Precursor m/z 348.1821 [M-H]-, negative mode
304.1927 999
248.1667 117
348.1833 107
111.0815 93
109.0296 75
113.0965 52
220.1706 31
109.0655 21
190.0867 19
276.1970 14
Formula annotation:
C19H27NO5
Molecular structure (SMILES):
Cc1cc(C(=O)N2CCC(OC3CCC(C)CC3)CC2)oc1C(=O)O
Compound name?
3-methyl-5-{4-[(4-methylcyclohexyl)oxy]piperidine-1-carbonyl}furan-2-carboxylic acid
Which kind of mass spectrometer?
Bruker timsTOF Pro 2
Which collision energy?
stepped 20/40/60 eV
Collision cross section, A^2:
201.1
